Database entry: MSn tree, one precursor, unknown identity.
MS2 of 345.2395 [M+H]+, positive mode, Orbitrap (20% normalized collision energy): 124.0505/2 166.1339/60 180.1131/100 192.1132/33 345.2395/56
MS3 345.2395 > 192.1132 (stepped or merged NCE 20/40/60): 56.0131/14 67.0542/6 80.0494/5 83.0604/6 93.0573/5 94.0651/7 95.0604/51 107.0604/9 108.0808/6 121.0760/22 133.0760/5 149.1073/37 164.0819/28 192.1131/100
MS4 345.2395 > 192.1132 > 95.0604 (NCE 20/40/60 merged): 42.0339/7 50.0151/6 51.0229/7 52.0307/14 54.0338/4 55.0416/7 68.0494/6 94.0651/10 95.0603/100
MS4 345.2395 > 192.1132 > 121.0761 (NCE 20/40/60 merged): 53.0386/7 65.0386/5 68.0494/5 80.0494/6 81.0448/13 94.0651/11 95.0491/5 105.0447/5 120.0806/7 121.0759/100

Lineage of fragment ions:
C18H29N6O+ -(C8H15N3)-> C10H14N3O+ -(C5H7NO)-> C5H7N2+
C18H29N6O+ -(C8H15N3)-> C10H14N3O+ -(C3H5NO)-> C7H9N2+
FORMULA	C18H28N6O
SMILES	Cc1c(NC(=O)N2CCC(c3ccnn3C)CC2)cnn1CC(C)C
